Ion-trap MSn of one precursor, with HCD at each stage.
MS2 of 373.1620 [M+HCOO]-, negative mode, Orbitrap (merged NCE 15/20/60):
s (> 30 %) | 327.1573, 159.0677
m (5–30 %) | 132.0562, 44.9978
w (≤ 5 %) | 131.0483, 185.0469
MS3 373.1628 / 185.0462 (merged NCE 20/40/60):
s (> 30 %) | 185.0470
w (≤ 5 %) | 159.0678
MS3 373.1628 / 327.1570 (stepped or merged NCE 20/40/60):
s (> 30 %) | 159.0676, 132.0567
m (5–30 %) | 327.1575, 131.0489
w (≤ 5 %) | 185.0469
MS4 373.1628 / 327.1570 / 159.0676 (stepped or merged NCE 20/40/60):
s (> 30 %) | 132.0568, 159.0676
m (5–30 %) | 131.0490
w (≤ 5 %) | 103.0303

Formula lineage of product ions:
C17H21N6O4-, minus C8H16N2O3 gives C9H5N4O-
C17H21N6O4-, minus CH2O2 gives C16H19N6O2-, minus C8H12N2O2 gives C8H7N4-
FORMULA: C16H20N6O2
SMILES: CN1CC(CCNC(=O)Nc2cnn(-c3ccncc3)c2)CC1=O
